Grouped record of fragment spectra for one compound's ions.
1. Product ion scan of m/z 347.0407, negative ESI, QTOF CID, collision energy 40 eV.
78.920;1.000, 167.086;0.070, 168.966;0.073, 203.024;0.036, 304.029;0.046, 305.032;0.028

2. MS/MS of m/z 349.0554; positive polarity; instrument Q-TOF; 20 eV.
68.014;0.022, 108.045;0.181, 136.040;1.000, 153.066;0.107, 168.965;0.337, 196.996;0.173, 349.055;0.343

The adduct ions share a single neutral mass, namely 348.0480 from 347.0407 as [M-H]-; 348.0481 from 349.0554 as [M+H]+.
Q: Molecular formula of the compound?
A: C16H17BrN2O2
Q: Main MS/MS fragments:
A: from the [M-H]- precursor, 168.966 C7H6Br-; 78.920 Br-
Q: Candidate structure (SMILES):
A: CC(Cc1ccccc1Br)NC(=O)c1conc1C1CC1
